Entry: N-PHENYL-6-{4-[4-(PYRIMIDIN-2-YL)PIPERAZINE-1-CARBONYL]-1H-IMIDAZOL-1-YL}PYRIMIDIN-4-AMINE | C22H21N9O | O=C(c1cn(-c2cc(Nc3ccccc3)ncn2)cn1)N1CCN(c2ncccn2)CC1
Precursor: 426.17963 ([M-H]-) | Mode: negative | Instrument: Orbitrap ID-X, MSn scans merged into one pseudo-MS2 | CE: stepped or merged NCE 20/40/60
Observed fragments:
strong	65.99796, 94.04057 [C4H4N3-], 117.04536 [C7H5N2-], 141.04526, 144.01973 [C7H2N3O-], 262.07225 [C14H8N5O-], 426.17780 [C22H20N9O-]
medium	41.01422, 64.00638 [C3N2-], 65.01412 [C3HN2-], 89.01419 [C5HN2-], 116.02502 [C6H2N3-], 159.03054, 185.08209, 195.06664, 235.06139, 236.09302 [C13H10N5-]
weak	89.99820, 163.09785 [C8H11N4-], 234.07748 [C13H8N5-]
